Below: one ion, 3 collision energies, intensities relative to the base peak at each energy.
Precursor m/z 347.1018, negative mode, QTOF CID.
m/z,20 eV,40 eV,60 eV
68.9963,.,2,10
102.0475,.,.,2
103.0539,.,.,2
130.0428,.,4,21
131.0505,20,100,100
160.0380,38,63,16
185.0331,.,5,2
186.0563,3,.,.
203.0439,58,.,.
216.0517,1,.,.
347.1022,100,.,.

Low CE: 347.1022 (C18H14F3N2O2-) most intense. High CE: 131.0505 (C9H7O-) most intense.
1. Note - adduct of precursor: [M-H]-
2. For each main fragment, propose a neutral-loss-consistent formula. 203.0439 C8H6F3N2O-, 160.0380 C7H5F3N-, 131.0505 C9H7O-, 130.0428 C9H6O-
3. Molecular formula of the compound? C18H15F3N2O2
4. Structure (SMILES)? C(CNC(=O)c1ccc(C(F)(F)F)nc1C)c1cc2ccccc2o1
